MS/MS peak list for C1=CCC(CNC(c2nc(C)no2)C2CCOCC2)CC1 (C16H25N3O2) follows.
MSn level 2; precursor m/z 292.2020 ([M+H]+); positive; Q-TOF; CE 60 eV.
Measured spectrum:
strong (>30%): 67.0544 95.0856 77.0386 97.0652 79.0545
medium (5-30%): 93.0702 91.0536 128.1070 69.0696 65.0387 99.0809 82.0655 81.0683
weak (<5%): 94.0647 108.0820 114.0919 110.0989
CCS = 169.4
